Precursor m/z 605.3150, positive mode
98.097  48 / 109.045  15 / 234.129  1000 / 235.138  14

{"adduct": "[2M+H]+", "formula": "C16H19FN4O", "smiles": "O=C(Cc1ccc(F)cc1)N1CCCCC1Cn1ccnn1", "name": "2-(4-fluorophenyl)-1-{2-[(1H-1,2,3-triazol-1-yl)methyl]piperidin-1-yl}ethan-1-one", "instrument": "Bruker timsTOF Pro 2", "collision_energy": "60 eV", "ccs": "230.7"}
